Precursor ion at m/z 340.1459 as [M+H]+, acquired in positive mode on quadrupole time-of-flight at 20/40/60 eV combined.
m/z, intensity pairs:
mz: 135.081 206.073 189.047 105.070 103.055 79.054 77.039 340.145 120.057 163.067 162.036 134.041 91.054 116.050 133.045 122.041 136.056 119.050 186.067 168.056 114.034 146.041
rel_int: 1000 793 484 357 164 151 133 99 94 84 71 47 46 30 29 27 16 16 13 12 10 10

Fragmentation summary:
206.073 C10H9FN3O+; 189.047 C10H6FN2O+; 105.070 C8H9+; 103.055 C8H7+; 79.054 C6H7+
Is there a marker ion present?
91.054 = benzyl/tropylium, 77.039 = phenyl
Proposed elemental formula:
C19H18FN3O2
Functional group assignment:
amide, methoxy, benzene ring, pyrazole, aryl fluoride
Identify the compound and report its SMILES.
COc1cccc(C(C)NC(=O)c2c[nH]nc2-c2ccccc2F)c1
Annotated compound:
3-(2-fluorophenyl)-N-[1-(3-methoxyphenyl)ethyl]-1H-pyrazole-4-carboxamide
